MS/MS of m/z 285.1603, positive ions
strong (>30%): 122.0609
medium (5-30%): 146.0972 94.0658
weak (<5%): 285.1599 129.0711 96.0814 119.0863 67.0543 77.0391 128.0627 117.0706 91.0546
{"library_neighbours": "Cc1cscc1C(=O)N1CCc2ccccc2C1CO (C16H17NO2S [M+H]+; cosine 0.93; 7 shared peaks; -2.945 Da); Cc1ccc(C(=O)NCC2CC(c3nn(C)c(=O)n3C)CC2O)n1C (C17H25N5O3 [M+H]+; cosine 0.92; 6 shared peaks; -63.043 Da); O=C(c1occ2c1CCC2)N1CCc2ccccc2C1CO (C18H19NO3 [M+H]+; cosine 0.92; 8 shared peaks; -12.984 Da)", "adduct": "[M+H]+", "neutral_mass": "284.1525", "candidate_formulas": "C17H20N2O2 (+1.9 ppm), C11H22F2N2O4 (-6.1 ppm), C10H17FN8O (+7.3 ppm); 23 CHNOPSFCl formulas within 10 ppm", "formula": "C17H20N2O2", "precursor_ion": "C17H21N2O2+", "fragments": "146.0972 C10H12N+, 122.0609 C7H8NO+, 94.0658 C6H8N+", "rdbe": "9", "groups": "amide; alcohol; benzene ring", "smiles": "C(O)C1c2ccccc2CCN1C(=O)c1ccc(C)n1C", "name": "[2-(1,5-dimethyl-1H-pyrrole-2-carbonyl)-1,2,3,4-tetrahydroisoquinolin-1-yl]methanol", "instrument": "Bruker timsTOF Pro 2", "collision_energy": "stepped 20/40/60 eV", "ccs": "165.6"}
